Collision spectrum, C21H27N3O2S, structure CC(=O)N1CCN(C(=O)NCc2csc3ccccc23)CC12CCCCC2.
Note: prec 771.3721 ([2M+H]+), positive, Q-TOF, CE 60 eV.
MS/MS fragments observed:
strong (>30%): 86.060 [C4H8NO+] 147.027 [C9H7S+] 197.165 [C11H21N2O+]
medium (5-30%): 103.087 112.113 [C7H14N+] 181.134 [C10H17N2O+]
weak (<5%): 87.055 [C3H7N2O+] 198.162
